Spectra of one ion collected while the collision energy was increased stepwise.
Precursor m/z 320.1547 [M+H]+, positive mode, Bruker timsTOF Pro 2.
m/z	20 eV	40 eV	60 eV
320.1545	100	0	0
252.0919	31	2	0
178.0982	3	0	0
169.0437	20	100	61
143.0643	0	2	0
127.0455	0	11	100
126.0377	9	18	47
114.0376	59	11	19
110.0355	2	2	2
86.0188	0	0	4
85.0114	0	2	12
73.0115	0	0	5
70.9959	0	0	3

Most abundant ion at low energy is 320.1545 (C15H22N5OS+); at high energy it is 127.0455 (C6H9NS+).
formula: C15H21N5OS
name: 3-[1-(1-cyclopropylethyl)-1H-pyrazol-4-yl]-1-[(2,4-dimethyl-1,3-thiazol-5-yl)methyl]urea
smiles: C1CC1C(C)n1cc(NC(=O)NCc2sc(C)nc2C)cn1
